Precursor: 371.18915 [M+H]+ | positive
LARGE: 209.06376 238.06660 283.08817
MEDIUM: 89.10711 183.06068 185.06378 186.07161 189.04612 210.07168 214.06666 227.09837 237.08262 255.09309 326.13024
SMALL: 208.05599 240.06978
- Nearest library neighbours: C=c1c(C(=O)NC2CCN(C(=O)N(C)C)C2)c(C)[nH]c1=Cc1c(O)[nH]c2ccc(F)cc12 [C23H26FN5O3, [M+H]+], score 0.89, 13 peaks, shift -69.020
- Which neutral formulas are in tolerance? C17H24F2N4O3 (+0.6 ppm), C12H22N10O4 (-1.8 ppm), C14H25F3N4O4 (-2.5 ppm), C12H25ClF2N8O (+2.9 ppm), C20H23FN4O2 (+3.7 ppm); 31 CHNOPSFCl formulas within 5 ppm
- Give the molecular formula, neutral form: C20H23FN4O2
- MS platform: Orbitrap ID-X, MSn scans merged into one pseudo-MS2
- CE: stepped or merged NCE 20/30/40/60
